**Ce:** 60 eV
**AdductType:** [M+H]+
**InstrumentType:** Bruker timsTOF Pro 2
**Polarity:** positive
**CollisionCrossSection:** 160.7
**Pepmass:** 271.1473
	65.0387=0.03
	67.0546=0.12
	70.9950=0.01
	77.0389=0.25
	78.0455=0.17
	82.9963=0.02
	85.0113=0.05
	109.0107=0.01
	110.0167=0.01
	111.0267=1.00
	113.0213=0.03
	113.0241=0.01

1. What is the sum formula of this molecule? C13H22N2O2S
2. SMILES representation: Cc1ccsc1CNC(=O)NC(CO)CC(C)C
